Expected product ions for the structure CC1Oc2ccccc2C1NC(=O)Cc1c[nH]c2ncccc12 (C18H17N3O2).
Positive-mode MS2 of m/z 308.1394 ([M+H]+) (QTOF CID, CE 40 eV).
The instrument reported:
above 30% of base peak	176.083 131.061
5-30%	159.056 105.071
below 5%	133.066
CCS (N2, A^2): 183.2
